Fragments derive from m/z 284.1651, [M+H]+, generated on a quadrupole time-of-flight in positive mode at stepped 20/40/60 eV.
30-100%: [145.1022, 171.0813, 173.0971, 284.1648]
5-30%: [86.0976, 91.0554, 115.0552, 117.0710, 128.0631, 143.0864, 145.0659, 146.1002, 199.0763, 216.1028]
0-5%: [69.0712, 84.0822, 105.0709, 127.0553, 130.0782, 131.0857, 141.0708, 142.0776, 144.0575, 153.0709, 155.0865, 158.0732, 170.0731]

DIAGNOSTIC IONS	91.0554 = benzyl/tropylium
FORMULA	C18H21NO2
RDBE	9
GROUPS	amide; benzene ring; furan
SMILES	O=C(Cc1coc2cc3c(cc12)CCC3)NC1CCCC1
